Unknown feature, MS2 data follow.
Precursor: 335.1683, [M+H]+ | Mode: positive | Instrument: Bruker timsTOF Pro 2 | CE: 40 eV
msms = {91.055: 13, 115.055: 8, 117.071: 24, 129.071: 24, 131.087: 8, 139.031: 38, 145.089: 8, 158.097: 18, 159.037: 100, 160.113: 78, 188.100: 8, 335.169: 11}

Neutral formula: C17H20F2N4O. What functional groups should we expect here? amide; tertiary amine; benzene ring; pyrrolidine; pyrazole. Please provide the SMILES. CN1CC(NC(=O)c2ccnn2CC(F)F)C(c2ccccc2)C1.
